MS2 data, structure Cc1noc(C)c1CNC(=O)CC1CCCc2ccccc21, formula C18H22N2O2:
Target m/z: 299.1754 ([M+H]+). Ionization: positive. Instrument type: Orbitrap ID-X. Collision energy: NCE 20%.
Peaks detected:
strong (>30%): 98.060 [C5H8NO+] 110.060 [C6H8NO+] 131.085 [C10H11+]
medium (5-30%): 173.096 [C12H13O+] 190.123 [C12H16NO+] 202.123 [C13H16NO+] 299.175 [C18H23N2O2+]
weak (<5%): 68.049 [C4H6N+]
